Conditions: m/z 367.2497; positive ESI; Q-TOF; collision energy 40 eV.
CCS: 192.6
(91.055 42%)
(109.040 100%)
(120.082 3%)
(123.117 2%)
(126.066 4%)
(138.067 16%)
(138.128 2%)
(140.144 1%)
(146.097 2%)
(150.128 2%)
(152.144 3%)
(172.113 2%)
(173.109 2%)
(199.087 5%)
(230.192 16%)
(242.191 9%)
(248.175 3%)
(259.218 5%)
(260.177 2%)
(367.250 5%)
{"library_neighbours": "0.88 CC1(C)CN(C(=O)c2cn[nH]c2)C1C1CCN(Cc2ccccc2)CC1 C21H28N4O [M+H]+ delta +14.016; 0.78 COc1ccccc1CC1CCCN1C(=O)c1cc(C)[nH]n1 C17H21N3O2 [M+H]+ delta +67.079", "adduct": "[M+H]+", "neutral_mass": "366.2420", "formula": "C22H30N4O", "fragments": "242.191 C17H24N+; 230.192 C16H24N+; 138.067 C6H8N3O+; 109.040 C5H5N2O+; 91.055 C7H7+", "diagnostic_ions": "91.055 = benzyl/tropylium", "smiles": "Cc1nc(C(=O)N2CC(C)(C)C2C2CCN(Cc3ccccc3)CC2)c[nH]1"}
